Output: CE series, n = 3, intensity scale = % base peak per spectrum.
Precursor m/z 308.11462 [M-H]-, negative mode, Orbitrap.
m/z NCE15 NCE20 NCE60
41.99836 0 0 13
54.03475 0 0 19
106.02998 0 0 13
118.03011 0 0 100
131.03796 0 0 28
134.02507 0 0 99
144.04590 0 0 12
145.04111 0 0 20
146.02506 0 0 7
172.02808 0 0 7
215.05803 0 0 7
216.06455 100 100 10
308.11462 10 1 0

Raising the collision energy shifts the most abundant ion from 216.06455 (C10H8N4O2-) to 118.03011 (C7H4NO-).
1. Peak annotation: 216.06455 C10H8N4O2-; 134.02507 C7H4NO2-; 131.03796 C8H5NO-; 118.03011 C7H4NO-; 106.02998 C6H4NO-; 41.99836 CNO-
2. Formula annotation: C16H15N5O2
3. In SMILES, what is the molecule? Cn1nncc1C(=O)Nc1ccc(OCc2ccncc2)cc1
